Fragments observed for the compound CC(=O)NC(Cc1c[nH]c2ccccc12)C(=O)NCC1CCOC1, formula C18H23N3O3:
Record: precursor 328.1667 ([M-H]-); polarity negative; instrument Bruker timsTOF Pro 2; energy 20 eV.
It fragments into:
| peak_mz | I | label |
| ---: | ---: | ---: |
| 199.1086 | 1.00 | C9H15N2O3- |
| 328.1672 | 0.91 | C18H22N3O3- |
| 157.0982 | 0.28 | C7H13N2O2- |
| 269.1303 | 0.06 | C16H17N2O2- |
| 286.1560 | 0.03 | C16H20N3O2- |
Collision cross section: 177.8
